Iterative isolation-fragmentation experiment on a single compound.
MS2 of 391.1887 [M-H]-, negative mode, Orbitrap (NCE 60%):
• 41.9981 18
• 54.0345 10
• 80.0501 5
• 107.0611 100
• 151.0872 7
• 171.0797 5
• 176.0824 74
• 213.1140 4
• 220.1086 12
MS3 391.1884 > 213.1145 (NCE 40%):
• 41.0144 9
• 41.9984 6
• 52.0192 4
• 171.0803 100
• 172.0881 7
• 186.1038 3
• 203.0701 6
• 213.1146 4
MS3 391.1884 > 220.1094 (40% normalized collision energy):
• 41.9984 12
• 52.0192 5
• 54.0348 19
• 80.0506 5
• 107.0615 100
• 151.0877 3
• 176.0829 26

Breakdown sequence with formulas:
C21H23N6O2- -(C9H10N2O2)-> C12H13N4-
C21H23N6O2- -(C10H9N3)-> C11H14N3O2-
- From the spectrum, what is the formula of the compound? C21H24N6O2
- 2D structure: CC1Cc2c(C(=O)N3CCn4c(Cc5ccccc5)nnc4C3)n[nH]c2C(C)O1
